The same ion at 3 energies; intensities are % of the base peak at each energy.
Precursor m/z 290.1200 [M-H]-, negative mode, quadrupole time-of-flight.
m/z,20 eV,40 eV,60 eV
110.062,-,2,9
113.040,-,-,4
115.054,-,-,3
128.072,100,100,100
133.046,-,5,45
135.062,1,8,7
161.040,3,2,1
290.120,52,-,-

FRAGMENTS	133.046 C9H6F-, 128.072 C6H10NO2-
FORMULA	C16H18FNO3
SMILES	O=C(CC=Cc1ccc(F)cc1)NC1CCC(C(=O)O)C1
